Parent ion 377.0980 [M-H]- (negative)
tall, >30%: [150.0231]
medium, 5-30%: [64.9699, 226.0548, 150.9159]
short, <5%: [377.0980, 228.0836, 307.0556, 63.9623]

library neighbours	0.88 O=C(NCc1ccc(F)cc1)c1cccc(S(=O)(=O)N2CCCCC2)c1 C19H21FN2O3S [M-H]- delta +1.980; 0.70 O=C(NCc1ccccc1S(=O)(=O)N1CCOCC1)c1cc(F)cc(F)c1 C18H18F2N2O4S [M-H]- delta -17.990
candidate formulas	C19H23O4PS (-0.5 ppm), C18H19FN2O4S (+0.8 ppm), C20H21Cl2FN2 (-3.5 ppm), C19H20F2N2S2 (+4.4 ppm); 74 CHNOPSFCl formulas within 5 ppm
formula	C18H19FN2O4S
smiles	Cc1cc(NC(=O)c2cccc(S(=O)(=O)NC3CCOC3)c2)ccc1F
instrument	Orbitrap ID-X
collision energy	NCE 45
